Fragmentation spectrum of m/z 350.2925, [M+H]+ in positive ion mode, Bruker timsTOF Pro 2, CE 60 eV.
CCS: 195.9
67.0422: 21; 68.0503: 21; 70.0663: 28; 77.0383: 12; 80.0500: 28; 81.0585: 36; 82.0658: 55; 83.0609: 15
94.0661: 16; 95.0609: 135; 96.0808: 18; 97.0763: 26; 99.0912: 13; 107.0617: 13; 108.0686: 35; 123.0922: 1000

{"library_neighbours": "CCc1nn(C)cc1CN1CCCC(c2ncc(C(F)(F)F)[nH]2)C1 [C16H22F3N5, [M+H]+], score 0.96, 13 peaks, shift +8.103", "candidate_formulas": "C17H40N3O2P (-1.7 ppm), C18H40ClN3O (-2.2 ppm), C19H35N5O (+3.0 ppm), C18H39NO5 (+6.9 ppm); 6 CHNOPSFCl formulas within 10 ppm", "formula": "C19H35N5O", "fragments": "123.0922 C7H11N2+; 95.0609 C5H7N2+; 82.0658 C5H8N+", "name": "2-({4-[(3-ethyl-1-methyl-1H-pyrazol-4-yl)methyl]piperazin-1-yl}methyl)-4-(propan-2-yl)morpholine", "smiles": "CCc1nn(C)cc1CN1CCN(CC2CN(C(C)C)CCO2)CC1"}
